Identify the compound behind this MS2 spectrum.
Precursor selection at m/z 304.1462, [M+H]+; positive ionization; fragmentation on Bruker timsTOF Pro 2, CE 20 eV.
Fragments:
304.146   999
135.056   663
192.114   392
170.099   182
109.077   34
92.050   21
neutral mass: 303.1383
precursor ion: C16H19FN3O2+
fragments: 170.099 C9H13FNO+
formula: C16H18FN3O2
rdbe: 9
groups: urea; benzene ring; pyridine; aryl fluoride
smiles: CC(CNC(=O)NCc1cccnc1)Oc1cccc(F)c1
